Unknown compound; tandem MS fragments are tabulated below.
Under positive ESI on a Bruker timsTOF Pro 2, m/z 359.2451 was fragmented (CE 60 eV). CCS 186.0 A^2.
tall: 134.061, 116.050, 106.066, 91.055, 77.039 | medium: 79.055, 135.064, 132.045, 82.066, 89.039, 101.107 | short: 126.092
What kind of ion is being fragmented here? [M+H]+
Based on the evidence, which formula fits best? C20H30N4O2
Structure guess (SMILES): CNc1ccccc1C(=O)N1CCC(CC(=O)N2CCN(C)CC2)CC1
